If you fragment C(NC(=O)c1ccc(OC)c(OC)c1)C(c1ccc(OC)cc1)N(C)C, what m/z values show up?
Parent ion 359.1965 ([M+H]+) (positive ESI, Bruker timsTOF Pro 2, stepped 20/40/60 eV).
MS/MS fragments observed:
77.039 (8), 79.055 (3), 94.042 (4), 109.065 (3), 122.037 (5), 137.060 (11), 165.055 (100), 314.139 (28)
